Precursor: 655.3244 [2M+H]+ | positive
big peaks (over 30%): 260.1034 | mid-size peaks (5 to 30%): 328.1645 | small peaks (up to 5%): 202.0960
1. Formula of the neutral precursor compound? C18H21N3O3
2. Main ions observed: 328.1645 C18H22N3O3+; 260.1034 C13H14N3O3+
3. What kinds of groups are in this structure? amide, benzene ring, pyrimidine
4. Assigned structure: Cc1cc(Oc2ncccn2)ccc1NC(=O)COC1CCCC1
5. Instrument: Bruker timsTOF Pro 2
6. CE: 40 eV
7. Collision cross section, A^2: 270.8
